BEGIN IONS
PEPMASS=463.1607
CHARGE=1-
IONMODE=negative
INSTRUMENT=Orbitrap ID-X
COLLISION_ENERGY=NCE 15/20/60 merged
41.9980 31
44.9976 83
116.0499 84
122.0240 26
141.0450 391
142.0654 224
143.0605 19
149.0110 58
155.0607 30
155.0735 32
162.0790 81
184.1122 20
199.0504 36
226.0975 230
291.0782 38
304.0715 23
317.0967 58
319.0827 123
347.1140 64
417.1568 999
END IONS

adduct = [M+HCOO]-
neutral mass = 418.1641
formula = C23H22N4O4
precursor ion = C24H23N4O6-
fragments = 319.0827 C17H11N4O3-, 226.0975 C13H12N3O-, 142.0654 C10H8N-, 141.0450 C9H5N2-, 116.0499 C8H6N-
smiles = CCCc1nnc(-c2cc3ccccc3n2CC(=O)Nc2ccc3c(c2)OCCO3)o1
